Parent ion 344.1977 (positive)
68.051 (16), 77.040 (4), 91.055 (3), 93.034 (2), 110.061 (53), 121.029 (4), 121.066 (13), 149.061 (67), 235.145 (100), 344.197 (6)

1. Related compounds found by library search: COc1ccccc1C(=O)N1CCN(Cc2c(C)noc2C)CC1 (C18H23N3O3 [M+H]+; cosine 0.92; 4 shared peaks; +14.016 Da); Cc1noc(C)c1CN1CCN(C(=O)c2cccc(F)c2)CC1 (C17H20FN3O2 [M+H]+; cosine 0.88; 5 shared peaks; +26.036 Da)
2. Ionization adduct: [M+H]+
3. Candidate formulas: C14H28F3N3OS (-0.3 ppm), C19H25N3O3 (+2.4 ppm), C9H26FN9O2S (-2.9 ppm), C13H27F2N3O5 (-4.2 ppm), C14H31F2N3S2 (-6.8 ppm); 39 CHNOPSFCl formulas within 10 ppm
4. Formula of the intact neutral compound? C19H25N3O3
5. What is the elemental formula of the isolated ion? C19H26N3O3+
6. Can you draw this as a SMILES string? C(c1c(C)noc1C)N1CCN(C(=O)c2cccc(OCC)c2)CC1
7. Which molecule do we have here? 1-[(3,5-dimethyl-1,2-oxazol-4-yl)methyl]-4-(3-ethoxybenzoyl)piperazine
8. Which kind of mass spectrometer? Bruker timsTOF Pro 2
9. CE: 20/40/60 eV combined
10. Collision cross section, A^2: 192.5
